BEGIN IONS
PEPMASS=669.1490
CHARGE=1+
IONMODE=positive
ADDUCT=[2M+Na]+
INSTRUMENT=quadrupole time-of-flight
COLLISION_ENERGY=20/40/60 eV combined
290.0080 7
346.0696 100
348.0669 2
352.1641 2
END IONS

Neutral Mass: 323.0803
Formula: C13H16F3NO3S
